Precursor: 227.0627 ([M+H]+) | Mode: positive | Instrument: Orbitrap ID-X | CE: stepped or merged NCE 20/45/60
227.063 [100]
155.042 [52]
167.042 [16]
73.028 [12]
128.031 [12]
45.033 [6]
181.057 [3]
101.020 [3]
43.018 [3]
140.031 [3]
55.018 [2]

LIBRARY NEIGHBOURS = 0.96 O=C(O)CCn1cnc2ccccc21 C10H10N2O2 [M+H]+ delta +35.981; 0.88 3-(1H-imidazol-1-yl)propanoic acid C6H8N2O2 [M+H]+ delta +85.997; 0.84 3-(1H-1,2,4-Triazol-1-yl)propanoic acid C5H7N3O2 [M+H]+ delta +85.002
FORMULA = C10H8F2N2O2
SMILES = O=C(O)CCn1cnc2cc(F)c(F)cc21
